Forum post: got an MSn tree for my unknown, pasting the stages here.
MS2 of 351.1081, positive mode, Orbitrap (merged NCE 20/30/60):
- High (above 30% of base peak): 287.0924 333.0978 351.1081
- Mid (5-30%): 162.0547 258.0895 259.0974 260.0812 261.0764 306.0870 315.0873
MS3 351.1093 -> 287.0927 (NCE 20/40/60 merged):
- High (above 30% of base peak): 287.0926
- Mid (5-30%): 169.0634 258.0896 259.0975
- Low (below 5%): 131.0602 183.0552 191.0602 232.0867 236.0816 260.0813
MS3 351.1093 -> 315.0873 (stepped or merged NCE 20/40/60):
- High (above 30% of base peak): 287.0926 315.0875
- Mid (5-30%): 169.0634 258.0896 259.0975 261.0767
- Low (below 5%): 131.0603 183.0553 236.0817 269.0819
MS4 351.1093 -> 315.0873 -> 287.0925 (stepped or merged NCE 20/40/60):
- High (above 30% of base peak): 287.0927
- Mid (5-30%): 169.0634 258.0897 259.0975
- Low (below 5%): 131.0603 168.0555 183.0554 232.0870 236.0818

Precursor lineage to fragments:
C18H15N4O4+ -(CH4O3)-> C17H11N4O+
C18H15N4O4+ -(H4O2)-> C18H11N4O2+ -(CO)-> C17H11N4O+
adduct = [M+H]+
formula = C18H14N4O4
name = Bisanilinopyrimidine, 3q
smiles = O=C(O)c1cccc(Nc2nccc(Nc3ccccc3C(=O)O)n2)c1
